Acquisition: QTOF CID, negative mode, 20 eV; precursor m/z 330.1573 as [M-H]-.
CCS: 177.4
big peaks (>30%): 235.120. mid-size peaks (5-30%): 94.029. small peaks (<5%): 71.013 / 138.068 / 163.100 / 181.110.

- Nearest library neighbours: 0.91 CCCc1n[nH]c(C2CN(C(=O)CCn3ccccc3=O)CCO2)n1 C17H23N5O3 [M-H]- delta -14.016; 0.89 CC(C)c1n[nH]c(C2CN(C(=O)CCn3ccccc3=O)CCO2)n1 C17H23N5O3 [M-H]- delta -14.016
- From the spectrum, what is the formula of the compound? C16H21N5O3
- Structure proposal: O=c1ccccn1CCC(=O)N1CCOC(c2nc(CC)n[nH]2)C1
